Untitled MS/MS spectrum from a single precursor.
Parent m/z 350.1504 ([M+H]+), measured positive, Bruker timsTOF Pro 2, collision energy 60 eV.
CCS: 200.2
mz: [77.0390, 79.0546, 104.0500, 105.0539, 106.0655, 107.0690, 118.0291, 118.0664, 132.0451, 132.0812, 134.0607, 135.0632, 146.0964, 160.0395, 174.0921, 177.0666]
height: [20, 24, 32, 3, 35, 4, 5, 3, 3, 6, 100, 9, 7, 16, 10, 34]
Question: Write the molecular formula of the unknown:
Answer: C20H19N3O3
Question: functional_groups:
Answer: amide, lactam, benzene ring, pyridine, furan
Question: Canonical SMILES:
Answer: Cc1ccc2oc(C(=O)NC(C)c3ccc4c(c3)CCC(=O)N4)cc2n1
